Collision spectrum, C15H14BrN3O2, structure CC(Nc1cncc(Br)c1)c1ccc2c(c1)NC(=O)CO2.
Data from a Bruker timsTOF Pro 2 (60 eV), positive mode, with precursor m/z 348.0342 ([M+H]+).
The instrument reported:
(176.0715 38); (172.9715 47); (148.0764 57); (120.0815 26); (120.0573 30); (119.0500 62); (94.0535 97); (91.0553 100)
